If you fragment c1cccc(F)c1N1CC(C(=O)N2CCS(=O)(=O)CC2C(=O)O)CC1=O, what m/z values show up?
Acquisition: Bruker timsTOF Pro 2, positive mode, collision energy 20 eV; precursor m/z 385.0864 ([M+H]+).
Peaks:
385.0864	100 = C16H18FN2O6S+
124.0568	58 = C7H7FN+
178.0673	27 = C10H9FNO+
262.0387	20 = C9H12NO6S+
224.0731	16
206.0633	7
CCS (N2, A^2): 205.2
